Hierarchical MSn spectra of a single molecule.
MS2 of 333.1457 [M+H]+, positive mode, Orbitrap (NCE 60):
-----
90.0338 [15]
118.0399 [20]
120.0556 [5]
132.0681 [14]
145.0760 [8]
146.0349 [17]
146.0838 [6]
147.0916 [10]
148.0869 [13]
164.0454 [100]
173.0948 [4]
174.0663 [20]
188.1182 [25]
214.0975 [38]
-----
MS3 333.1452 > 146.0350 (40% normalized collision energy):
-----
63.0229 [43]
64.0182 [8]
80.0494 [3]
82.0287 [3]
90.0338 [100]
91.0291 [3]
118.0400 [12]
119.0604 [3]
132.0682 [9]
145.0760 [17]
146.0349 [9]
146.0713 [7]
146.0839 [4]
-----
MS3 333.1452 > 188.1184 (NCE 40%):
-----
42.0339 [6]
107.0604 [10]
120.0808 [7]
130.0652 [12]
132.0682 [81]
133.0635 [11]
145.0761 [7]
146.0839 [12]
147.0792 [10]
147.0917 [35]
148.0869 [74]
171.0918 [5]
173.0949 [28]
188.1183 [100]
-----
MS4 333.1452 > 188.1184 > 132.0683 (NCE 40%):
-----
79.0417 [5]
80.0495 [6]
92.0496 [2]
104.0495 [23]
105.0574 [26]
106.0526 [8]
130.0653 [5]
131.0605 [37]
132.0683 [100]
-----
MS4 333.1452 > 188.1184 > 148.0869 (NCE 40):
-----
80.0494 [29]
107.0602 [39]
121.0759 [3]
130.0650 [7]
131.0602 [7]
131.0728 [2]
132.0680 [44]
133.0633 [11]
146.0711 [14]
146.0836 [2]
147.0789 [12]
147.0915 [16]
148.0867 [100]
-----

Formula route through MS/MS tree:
C18H17N6O+ -(C11H13N3)-> C7H4N3O+
C18H17N6O+ -(C7H3N3O)-> C11H14N3+ -(C3H4)-> C8H10N3+
{"formula": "C18H16N6O", "smiles": "Cc1cc(C)n(-c2ccc(NC(=O)c3[nH]nc4ncccc34)cc2)n1"}
